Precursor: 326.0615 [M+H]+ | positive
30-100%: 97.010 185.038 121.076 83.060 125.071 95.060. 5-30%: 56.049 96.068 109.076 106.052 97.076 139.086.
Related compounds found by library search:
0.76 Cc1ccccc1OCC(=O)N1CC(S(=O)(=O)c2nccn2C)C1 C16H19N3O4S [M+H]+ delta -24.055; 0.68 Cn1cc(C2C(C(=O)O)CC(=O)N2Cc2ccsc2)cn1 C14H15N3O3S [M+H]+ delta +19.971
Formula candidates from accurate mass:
C13H15N3O3S2 (-3.9 ppm), C11H9F2N7OS (-4.7 ppm), C11H14F2NO6P (+4.7 ppm); 42 CHNOPSFCl formulas within 5 ppm
Chemical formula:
C13H15N3O3S2
Which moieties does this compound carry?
amide, sulfone, thiophene, imidazole
Translate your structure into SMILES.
Cn1ccnc1S(=O)(=O)C1CN(C(=O)Cc2ccsc2)C1
MS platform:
Orbitrap ID-X
Which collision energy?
NCE 60%
